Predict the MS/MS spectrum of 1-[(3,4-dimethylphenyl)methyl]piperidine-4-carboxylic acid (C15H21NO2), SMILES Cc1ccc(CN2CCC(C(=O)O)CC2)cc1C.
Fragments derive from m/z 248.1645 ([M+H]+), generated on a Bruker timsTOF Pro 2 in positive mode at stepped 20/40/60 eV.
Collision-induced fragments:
strong (>30%): 119.0864
medium (5-30%): 91.0549 104.0624 248.1650
weak (<5%): 77.0393 103.0548 117.0705
